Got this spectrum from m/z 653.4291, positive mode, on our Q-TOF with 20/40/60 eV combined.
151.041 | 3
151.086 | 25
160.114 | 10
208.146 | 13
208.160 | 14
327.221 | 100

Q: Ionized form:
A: [2M+H]+
Q: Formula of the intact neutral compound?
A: C19H26N4O
Q: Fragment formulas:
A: 327.221 C19H27N4O+; 208.146 C11H18N3O+; 151.086 C8H11N2O+
Q: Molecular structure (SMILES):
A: Cc1c(C(=O)N2Cc3ccccc3N(C)CC2C)cnn1C(C)C
